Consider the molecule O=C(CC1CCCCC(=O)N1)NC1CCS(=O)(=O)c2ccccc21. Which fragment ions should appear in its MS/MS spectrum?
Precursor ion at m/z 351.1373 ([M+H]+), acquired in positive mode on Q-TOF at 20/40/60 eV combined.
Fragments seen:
>30% | 351.1382 / 112.0763
5-30% | 198.0590 / 181.0322 / 171.1136 / 154.0868 / 137.0598 / 135.0268 / 117.0696 / 116.0625 / 115.0549 / 91.0545 / 84.0811 / 69.0705
<5% | 333.1271 / 151.0215 / 109.0650 / 67.0547
CCS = 173.8
